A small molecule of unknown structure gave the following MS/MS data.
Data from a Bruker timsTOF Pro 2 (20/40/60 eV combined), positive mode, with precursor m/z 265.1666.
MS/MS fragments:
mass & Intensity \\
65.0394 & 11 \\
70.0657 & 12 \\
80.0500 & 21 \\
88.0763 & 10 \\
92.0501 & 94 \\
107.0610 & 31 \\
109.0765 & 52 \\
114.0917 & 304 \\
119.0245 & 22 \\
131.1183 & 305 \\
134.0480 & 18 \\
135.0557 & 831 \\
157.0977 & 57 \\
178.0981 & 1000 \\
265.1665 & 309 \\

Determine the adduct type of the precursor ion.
[M+H]+
List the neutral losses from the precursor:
C4H9NO (morpholine) to 178.0981
Formula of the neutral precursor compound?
C13H20N4O2
SMILES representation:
Cc1cnccc1NC(=O)NCCN1CCOCC1
